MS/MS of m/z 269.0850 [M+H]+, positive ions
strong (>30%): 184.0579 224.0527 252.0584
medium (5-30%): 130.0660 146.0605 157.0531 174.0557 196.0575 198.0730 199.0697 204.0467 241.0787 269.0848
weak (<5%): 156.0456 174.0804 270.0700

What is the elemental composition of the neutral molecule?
C11H10F2N4O2
Determine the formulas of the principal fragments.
252.0584 C11H8F2N3O2+
Determine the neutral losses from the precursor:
H3N (ammonia) to 252.0584
Report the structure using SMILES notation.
Cc1c(C(N)=O)nnn1-c1ccc(OC(F)F)cc1
State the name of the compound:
1-[4-(difluoromethoxy)phenyl]-5-methyl-1H-1,2,3-triazole-4-carboxamide
Instrument:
Bruker timsTOF Pro 2
CE:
20 eV
